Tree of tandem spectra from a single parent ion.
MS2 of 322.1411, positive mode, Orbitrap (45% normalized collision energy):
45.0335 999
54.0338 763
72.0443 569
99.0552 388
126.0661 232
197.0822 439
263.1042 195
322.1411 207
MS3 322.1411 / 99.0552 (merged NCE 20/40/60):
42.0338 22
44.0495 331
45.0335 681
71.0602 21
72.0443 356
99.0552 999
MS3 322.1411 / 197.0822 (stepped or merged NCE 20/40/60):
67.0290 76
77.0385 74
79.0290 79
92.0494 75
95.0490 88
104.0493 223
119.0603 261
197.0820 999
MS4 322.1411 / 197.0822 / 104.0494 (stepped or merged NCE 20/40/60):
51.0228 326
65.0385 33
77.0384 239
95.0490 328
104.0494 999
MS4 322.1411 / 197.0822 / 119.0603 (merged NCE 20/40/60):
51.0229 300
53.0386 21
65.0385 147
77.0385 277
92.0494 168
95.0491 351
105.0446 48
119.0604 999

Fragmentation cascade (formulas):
C16H16N7O+, minus C5H7N3O gives C11H9N4+
What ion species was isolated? [M+H]+. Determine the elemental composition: C16H15N7O. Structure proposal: OCCn1cc(Nc2ccc3nnc(-c4ccccc4)n3n2)cn1.
